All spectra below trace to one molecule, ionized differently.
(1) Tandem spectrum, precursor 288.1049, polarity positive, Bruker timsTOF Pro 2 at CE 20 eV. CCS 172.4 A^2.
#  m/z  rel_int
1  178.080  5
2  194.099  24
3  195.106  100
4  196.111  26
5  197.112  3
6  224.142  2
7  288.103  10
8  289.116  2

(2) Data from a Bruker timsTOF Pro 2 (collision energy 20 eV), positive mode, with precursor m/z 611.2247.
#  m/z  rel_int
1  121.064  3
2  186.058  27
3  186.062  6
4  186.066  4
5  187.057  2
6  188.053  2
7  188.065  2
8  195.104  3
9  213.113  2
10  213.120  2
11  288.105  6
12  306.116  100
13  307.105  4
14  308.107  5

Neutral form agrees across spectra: 305.1082 from 288.1049 as [M+H-H2O]+, 305.1087 from 611.2247 as [2M+H]+.
Q: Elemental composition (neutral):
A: C16H19NO3S
Q: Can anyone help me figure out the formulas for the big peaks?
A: from the [2M+H]+ precursor, 306.116 C16H20NO3S+, 288.105 C16H18NO2S+, 186.058 C8H12NO2S+, 121.064 C8H9O+
Q: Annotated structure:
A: CCS(=O)(=O)c1ccc(NCc2ccccc2CO)cc1
